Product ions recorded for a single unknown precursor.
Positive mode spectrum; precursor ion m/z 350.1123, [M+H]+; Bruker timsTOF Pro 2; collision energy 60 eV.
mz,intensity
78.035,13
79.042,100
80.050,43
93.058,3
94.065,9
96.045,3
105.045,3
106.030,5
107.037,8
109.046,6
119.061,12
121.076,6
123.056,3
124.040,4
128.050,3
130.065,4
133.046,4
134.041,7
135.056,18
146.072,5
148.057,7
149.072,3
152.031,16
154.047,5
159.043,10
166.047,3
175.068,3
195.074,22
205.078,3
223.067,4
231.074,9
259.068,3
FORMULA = C17H14F3N3O2
SMILES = O=C1NCCN(C(=O)c2ccncc2)C1c1ccccc1C(F)(F)F
